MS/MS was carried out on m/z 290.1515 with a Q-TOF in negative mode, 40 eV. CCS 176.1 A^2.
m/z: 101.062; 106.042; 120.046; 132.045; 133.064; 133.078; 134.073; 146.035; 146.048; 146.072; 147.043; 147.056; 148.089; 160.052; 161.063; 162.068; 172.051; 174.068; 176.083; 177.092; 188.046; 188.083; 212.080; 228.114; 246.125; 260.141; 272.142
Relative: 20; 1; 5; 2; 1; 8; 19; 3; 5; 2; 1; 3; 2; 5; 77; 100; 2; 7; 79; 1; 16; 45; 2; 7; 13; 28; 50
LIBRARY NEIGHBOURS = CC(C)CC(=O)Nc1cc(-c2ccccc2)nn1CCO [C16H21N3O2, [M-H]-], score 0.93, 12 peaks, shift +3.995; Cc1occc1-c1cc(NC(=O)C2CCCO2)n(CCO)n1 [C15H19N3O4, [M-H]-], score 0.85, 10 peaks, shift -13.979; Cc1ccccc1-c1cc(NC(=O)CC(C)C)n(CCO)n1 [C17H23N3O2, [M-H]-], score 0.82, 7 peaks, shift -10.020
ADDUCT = [M-H]-
CANDIDATE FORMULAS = C15H21N3O3 (+1.7 ppm), C13H23F2N3S (+2.4 ppm), C15H21F4N (-7.7 ppm); 14 CHNOPSFCl formulas within 10 ppm
FORMULA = C15H21N3O3
FRAGMENTS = 272.142 C15H18N3O2-, 260.141 C14H18N3O2-, 246.125 C13H16N3O2-, 188.083 C10H10N3O-, 188.046 C9H6N3O2-, 176.083 C9H10N3O-, 162.068 C8H8N3O-, 134.073 C7H8N3-
SMILES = Cc1occc1-c1cc(NC(=O)CC(C)C)n(CCO)n1
